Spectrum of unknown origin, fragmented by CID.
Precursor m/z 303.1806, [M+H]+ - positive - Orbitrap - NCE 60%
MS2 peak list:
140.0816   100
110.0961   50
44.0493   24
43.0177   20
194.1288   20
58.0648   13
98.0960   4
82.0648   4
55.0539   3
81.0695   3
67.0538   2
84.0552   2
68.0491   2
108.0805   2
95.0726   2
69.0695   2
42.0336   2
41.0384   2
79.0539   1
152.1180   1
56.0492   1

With [M+H]+ as the ion type, we get M = 303.1806 - 1.0073 = 302.1733.
Only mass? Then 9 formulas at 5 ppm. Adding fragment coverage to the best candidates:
C11H23ClN8 -0.3 ppm, 54%
C9H19FN10O +2.0 ppm, 100%
C16H22N4O2 -3.2 ppm, 100%
Coverage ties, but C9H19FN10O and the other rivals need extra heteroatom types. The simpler C16H22N4O2 is right (-3.2 ppm; RDBE 8).
Identify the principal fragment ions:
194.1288 C10H16N3O+, loss of C6H7NO
140.0816 C6H10N3O+, loss of C10H13NO
110.0961 C7H12N+, loss of C9H11N3O2
98.0960 C6H12N+, loss of C10H11N3O2
82.0648 C5H8N+, loss of C11H15N3O2
58.0648 C3H8N+, loss of C13H15N3O2
44.0493 C2H6N+, loss of C14H17N3O2
43.0177 C2H3O+, loss of C14H20N4O
Fragment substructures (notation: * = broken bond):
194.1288 *CC1CCCN(Cc2noc(C)n2)C1
110.0961 *CC1CCCN(C*)C1
82.0648 *C1CCCN(*)C1
The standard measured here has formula C16H22N4O2 and structure C1CCC(COc2cccc(C)n2)CN1Cc1noc(C)n1.
